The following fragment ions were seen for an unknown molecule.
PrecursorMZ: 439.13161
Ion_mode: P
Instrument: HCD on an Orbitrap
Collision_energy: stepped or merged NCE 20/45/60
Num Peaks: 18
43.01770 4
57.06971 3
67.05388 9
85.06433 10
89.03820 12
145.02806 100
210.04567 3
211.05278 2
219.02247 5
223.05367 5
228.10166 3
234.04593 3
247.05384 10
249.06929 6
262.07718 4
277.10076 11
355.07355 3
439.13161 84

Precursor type [M+H]+; M(neutral) = 439.13161 - 1.0073 = 438.1243 Da.
We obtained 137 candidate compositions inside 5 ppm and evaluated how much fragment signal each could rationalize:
C15H17F2N10O2P +0.4 ppm, 100%
C18H23ClN6O3S +0.6 ppm, 100%
C17H23N6O4PS +1.0 ppm, 100%
C15H18N8O8 -1.0 ppm, 100%
C23H22N2O5S -1.4 ppm, 100%
Coverage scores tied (C23H22N2O5S, C15H18N8O8); formula set to C23H22N2O5S (-1.4 ppm, RDBE 14).
Fragment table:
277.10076 C14H17N2O2S+, loss of C9H6O3
247.05384 C12H11N2O2S+, loss of C11H12O3
89.03820 C7H5+, loss of C16H18N2O5S
85.06433 C5H9O+, loss of C18H14N2O4S
67.05388 C5H7+, loss of C18H16N2O5S
Possible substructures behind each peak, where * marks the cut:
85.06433 *CC1CCCO1
ID: COc1ccc(OC)c2sc(N(CC3CCCO3)C(=O)c3cc4ccccc4o3)nc12  FORMULA: C23H22N2O5S
